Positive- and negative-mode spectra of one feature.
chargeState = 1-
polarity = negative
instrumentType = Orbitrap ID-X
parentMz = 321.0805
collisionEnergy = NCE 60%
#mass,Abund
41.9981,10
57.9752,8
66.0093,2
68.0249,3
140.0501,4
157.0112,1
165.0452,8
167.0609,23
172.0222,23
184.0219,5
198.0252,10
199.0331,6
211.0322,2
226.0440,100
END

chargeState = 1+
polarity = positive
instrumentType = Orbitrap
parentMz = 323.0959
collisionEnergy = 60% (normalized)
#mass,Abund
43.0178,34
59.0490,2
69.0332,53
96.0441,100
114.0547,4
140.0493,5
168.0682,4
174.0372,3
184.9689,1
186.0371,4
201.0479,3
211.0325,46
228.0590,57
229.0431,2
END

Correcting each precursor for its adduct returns 322.0878 from 321.0805 as [M-H]-, 322.0886 from 323.0959 as [M+H]+.
1. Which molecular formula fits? C17H14N4OS
2. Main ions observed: from the [M+H]+ precursor, 228.0590 C12H10N3S+; 211.0325 C12H7N2S+; 96.0441 C5H6NO+
3. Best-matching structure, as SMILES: Cc1ocnc1CNc1ncnc2sc(-c3ccccc3)cc12
